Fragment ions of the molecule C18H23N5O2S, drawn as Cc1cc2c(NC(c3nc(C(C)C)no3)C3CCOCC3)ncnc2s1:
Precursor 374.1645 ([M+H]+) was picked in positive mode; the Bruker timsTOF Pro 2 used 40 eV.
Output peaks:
strong (>30%): 166.0441 262.1014
medium (5-30%): 67.0543 97.0651 232.0910 234.0702 264.0996
weak (<5%): 178.0437
Ion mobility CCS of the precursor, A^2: 195.1
